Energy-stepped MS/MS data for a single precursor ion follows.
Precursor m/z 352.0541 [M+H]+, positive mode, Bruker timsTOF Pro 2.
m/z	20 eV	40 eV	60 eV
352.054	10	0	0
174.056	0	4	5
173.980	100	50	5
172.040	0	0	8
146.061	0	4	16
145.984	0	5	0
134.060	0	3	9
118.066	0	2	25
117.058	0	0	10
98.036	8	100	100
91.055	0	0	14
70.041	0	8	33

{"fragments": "173.980 C4H4N3OS2+; 146.061 C9H8NO+; 118.066 C8H8N+; 91.055 C7H7+", "formula": "C13H13N5O3S2", "smiles": "NC(=O)C1CN(C(=O)CSc2nnc(N)s2)c2ccccc2O1"}
